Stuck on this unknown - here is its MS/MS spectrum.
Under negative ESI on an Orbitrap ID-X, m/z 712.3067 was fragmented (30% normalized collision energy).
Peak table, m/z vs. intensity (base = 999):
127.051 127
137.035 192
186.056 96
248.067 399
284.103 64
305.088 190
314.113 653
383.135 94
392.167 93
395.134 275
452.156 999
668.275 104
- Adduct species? [M-H]-
- Give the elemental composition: C32H43N9O10
- Exam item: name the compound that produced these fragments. RETF
- Structural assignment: CC(=O)NC(CCCN=C(N)N)C(=O)NC(CCC(=O)O)C(=O)NC(C(=O)NC(Cc1ccccc1)C(=O)Nc1ccc([N+](=O)[O-])cc1)C(C)O
